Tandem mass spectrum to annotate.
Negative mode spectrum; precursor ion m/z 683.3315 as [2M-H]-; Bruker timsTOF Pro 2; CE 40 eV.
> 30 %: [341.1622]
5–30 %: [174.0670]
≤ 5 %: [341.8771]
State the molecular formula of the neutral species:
C18H22N4O3
Resolved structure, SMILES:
C1(=O)CC(C(=O)NCc2nc3ccccc3c(=O)[nH]2)CN1CC(C)C
